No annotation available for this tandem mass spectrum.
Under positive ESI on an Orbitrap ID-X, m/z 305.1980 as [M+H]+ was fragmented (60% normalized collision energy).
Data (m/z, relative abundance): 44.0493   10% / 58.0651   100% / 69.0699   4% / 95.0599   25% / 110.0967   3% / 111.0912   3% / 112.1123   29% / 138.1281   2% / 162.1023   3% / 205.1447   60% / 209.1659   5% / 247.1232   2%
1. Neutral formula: C16H24N4O2
2. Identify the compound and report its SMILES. CN1CC(CN2CCCC(COc3ncccn3)C2)CC1=O
